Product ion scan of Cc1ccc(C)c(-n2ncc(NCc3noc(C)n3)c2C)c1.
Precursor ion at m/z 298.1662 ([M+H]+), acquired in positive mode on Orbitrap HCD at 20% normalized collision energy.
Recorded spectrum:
146.0962:10 185.1072:13 197.1073:6 201.1260:6 214.1338:100 239.1292:5 271.1554:8 298.1662:80
